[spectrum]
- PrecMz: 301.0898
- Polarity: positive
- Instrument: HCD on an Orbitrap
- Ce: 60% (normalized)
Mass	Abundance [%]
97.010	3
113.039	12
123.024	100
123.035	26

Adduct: [M+H]+. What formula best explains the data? C15H10F2N4O. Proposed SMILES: Fc1ccc(C(=O)n2nc(-c3ccc(F)cc3)nc2N)cc1.
